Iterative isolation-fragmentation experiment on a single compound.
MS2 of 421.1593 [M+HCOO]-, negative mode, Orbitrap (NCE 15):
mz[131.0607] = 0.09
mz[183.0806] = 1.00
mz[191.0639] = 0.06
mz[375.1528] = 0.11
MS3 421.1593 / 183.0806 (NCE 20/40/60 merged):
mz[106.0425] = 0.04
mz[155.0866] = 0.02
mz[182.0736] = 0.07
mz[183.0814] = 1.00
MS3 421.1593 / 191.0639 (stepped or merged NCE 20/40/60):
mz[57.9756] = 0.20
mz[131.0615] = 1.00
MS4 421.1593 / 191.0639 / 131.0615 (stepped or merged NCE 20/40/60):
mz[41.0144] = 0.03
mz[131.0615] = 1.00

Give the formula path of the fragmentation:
C24H25N2O3S-, minus C14H14O3 gives C10H11N2S-, minus C2H4S gives C8H7N2-
Q: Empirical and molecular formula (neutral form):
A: C23H24N2OS
Q: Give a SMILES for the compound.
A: Cc1ccccc1NC(S)=NCCOc1ccccc1Cc1ccccc1
